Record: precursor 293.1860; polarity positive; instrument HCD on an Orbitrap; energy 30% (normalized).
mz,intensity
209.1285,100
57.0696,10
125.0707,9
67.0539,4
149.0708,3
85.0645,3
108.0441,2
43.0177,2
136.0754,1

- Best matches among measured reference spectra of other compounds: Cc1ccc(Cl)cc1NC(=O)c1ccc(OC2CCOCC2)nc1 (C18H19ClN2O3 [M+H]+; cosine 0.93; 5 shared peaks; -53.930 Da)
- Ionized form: [M+H]+
- Neutral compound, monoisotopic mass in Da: 292.1787
- Which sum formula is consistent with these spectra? C16H24N2O3
- Assign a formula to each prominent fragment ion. 209.1285 C11H17N2O2+, 125.0707 C6H9N2O+, 67.0539 C5H7+, 57.0696 C4H9+
- Which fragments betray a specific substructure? 57.0696 = butyl cation
- What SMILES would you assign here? CC(C)(C)C(=O)NCc1ccnc(OC2CCOCC2)c1
